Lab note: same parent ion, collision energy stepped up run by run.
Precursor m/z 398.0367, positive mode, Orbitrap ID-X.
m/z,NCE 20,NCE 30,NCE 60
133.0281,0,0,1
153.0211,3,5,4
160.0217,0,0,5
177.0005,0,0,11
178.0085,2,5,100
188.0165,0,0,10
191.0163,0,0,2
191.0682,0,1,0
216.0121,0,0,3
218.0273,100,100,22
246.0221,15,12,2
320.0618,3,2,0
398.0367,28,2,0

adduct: [M+H]+
fragments: 218.0273 C11H8NO2S+
formula: C19H12ClN3O3S
smiles: Clc1ccccc1-c1noc(Cc2nc(-c3ccc4c(c3)OCO4)cs2)n1
